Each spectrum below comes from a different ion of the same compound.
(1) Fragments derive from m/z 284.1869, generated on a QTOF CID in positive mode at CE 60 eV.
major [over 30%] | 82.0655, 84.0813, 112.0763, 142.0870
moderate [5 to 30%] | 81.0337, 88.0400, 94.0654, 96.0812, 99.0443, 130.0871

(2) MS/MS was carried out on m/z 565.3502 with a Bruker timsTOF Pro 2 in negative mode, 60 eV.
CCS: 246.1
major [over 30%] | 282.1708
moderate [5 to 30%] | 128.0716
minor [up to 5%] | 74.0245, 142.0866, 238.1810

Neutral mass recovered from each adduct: 283.1796 from 284.1869 as [M+H]+, 283.1787 from 565.3502 as [2M-H]-.
- Formula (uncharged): C15H25NO4
- Determine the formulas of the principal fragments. from the [M+H]+ precursor, 142.0870 C7H12NO2+, 112.0763 C6H10NO+, 94.0654 C6H8N+, 84.0813 C5H10N+, 82.0655 C5H8N+
- Connectivity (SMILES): CC1CCCC(OCC(=O)N2CCC(C(=O)O)CC2)C1
